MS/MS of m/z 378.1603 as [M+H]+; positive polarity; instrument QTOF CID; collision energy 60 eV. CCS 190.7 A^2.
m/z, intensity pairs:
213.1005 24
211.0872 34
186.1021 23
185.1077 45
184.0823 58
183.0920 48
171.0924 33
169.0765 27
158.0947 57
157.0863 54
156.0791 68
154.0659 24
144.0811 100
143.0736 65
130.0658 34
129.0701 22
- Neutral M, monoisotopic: 377.1522
- Report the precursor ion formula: C17H24N5O3S+
- Major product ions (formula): 211.0872 C13H11N2O+; 183.0920 C12H11N2+; 169.0765 C11H9N2+; 130.0658 C9H8N+
- Fragment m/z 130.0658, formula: C9H8N+
- What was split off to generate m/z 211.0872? C4H13N3O2S
- MolecularFormula: C17H23N5O3S
- Degrees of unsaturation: 9
- Substructures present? amide; sulfonamide; benzene ring
- In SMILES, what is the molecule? C1CN(S(C)(=O)=O)Cc2cccc(-n3nnc(C(=O)NCCC)c3C)c21
